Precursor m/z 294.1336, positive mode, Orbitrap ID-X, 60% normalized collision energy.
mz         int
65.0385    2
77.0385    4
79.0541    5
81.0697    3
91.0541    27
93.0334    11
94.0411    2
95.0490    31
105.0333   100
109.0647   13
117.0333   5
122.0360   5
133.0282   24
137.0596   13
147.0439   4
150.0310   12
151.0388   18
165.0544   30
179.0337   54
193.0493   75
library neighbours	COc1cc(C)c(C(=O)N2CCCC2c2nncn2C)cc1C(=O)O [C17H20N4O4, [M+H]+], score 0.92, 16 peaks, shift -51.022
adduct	[M+H]+
formula	C15H19NO5
fragments	193.0493 C10H9O4+, 179.0337 C9H7O4+, 105.0333 C7H5O+
smiles	COc1cc(C)c(C(=O)NCC2CCCO2)cc1C(=O)O
